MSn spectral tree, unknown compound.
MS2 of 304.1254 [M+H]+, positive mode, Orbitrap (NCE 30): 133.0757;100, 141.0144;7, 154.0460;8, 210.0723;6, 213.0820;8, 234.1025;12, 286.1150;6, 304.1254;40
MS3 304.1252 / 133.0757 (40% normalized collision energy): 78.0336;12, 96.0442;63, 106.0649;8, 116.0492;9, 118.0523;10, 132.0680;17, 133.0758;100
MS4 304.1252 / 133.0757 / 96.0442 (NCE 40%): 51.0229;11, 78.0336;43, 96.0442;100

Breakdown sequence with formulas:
C16H16F2N3O+, minus C8H7F2NO gives C8H9N2+
Formula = C16H15F2N3O
Smiles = CN(C(=O)c1c(F)cccc1F)C1CN(c2ccccn2)C1
